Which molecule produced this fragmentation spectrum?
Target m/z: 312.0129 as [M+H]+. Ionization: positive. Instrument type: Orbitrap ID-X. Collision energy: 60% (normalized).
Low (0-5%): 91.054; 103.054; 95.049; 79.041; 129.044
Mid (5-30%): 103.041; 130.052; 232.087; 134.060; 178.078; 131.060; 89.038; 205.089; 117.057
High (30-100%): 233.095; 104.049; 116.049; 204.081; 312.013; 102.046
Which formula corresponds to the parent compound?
C15H10BrN3
Candidate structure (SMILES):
Brc1ccc(-c2nc3n(n2)Cc2ccccc2-3)cc1
